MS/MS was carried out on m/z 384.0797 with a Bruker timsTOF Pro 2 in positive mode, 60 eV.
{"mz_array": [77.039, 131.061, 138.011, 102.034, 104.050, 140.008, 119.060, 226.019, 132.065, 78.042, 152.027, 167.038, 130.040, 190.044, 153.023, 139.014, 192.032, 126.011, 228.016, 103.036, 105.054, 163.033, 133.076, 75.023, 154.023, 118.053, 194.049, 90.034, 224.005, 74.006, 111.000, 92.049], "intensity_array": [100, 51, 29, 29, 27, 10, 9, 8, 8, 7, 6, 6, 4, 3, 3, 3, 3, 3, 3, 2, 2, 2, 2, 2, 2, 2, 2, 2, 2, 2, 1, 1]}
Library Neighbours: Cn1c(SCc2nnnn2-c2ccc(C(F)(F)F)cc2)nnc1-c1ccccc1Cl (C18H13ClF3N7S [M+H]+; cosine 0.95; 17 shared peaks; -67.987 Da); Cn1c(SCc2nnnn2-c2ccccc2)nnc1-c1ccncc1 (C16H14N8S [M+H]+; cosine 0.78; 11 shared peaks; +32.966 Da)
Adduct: [M+H]+
Formula: C17H14ClN7S
Fragments: 190.044 C9H8N3S+; 130.040 C7H4N3+; 77.039 C6H5+
Groups: thioether, benzene ring, aryl chloride
Smiles: Cn1c(SCc2nnnn2-c2ccccc2)nnc1-c1ccccc1Cl
